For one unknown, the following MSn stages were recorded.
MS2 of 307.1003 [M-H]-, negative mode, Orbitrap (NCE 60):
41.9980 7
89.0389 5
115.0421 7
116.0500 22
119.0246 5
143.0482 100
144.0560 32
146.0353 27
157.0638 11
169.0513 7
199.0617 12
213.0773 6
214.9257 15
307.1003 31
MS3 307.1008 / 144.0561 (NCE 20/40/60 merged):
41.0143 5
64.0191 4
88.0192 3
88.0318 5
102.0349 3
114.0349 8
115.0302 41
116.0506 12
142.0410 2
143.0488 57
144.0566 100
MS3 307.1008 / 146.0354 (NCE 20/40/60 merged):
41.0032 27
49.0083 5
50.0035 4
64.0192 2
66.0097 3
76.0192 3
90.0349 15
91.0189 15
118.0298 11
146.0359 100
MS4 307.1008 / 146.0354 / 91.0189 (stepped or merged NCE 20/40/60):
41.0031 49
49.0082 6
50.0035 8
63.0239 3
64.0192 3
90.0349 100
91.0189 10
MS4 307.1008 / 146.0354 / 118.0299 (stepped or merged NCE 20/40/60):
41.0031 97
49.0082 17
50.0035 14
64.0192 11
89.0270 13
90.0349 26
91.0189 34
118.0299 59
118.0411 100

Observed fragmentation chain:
C14H13F2N4O2-, minus C6H7F2NO2 gives C8H6N3-
Formula: C14H14F2N4O2
Smiles: c1cc(-c2ncn[nH]2)ccc1C(=O)N1CCOC(C(F)F)C1
